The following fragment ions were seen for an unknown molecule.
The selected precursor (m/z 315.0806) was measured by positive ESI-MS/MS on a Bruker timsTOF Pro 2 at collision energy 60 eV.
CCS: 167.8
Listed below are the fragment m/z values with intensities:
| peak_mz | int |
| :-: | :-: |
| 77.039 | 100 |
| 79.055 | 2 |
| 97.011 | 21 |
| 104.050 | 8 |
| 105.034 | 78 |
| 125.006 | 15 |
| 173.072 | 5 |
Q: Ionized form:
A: [M+H]+
Q: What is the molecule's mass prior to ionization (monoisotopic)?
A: 314.0725
Q: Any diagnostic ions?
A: 77.039 = phenyl
Q: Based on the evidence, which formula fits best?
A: C16H14N2O3S
Q: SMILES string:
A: c1cccc(-c2nc(C(C)S(=O)(=O)c3ccccc3)no2)c1
